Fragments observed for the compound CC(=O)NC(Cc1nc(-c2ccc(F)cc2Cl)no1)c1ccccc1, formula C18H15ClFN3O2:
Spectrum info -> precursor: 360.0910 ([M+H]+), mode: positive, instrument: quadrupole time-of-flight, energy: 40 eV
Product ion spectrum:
301.055|3 (C16H11ClFN2O+), 259.044|6, 232.033|3, 196.992|14 (C8H3ClFN2O+), 171.013|3 (C7H5ClFN2+), 168.997|9 (C7H3ClFN2+), 156.002|3, 131.050|100 (C9H7O+), 106.066|36 (C7H8N+), 103.055|47 (C8H7+), 77.040|5
